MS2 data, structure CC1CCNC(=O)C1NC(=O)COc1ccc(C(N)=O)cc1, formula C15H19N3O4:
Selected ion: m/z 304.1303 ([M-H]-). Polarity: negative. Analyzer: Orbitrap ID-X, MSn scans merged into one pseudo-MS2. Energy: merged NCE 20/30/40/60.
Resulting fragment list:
[peak_mz=90.0350 y=94 annotation=C6H4N- | peak_mz=93.0345 y=777 annotation=C6H5O- | peak_mz=118.0299 y=446 annotation=C7H4NO- | peak_mz=136.0403 y=999 annotation=C7H6NO2-]
